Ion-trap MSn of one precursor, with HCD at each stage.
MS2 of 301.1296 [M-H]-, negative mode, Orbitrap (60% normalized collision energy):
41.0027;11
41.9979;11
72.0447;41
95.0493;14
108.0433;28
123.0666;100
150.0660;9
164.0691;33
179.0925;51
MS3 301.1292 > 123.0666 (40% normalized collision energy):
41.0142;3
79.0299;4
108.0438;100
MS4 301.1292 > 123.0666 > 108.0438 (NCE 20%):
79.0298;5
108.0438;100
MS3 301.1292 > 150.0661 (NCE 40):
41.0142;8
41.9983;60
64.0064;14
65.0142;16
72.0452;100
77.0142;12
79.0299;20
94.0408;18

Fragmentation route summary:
C15H17N4O3- -(C8H9NO2)-> C7H8N3O-
1. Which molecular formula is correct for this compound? C15H18N4O3
2. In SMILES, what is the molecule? Cc1cc(C(=O)Nc2nn(C)c3c2CC(C)C(=O)N3)c(C)o1
